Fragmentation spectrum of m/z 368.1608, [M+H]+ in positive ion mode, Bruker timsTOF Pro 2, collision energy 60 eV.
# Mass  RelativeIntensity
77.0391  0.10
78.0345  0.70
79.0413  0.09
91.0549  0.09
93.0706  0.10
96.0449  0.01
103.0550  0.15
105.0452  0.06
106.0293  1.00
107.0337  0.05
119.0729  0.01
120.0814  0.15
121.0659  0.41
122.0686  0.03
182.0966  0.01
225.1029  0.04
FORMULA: C20H21N3O4
SMILES: CC(NC(=O)C1(C(=O)O)CCC1)c1ccc(NC(=O)c2ccncc2)cc1
NAME: 1-({1-[4-(pyridine-4-amido)phenyl]ethyl}carbamoyl)cyclobutane-1-carboxylic acid
